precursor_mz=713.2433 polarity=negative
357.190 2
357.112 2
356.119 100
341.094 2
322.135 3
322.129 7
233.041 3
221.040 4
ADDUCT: [2M-H]-
NEUTRAL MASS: 357.1259
FORMULA: C17H19N5O2S
SMILES: Cc1nc(C2CCN(C(=O)c3ccc4c(c3)NC(=O)C(C)S4)C2)n[nH]1
NAME: 2-methyl-6-[3-(5-methyl-1H-1,2,4-triazol-3-yl)pyrrolidine-1-carbonyl]-3,4-dihydro-2H-1,4-benzothiazin-3-one
INSTRUMENT: Bruker timsTOF Pro 2
COLLISION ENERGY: 60 eV
CCS: 252.1
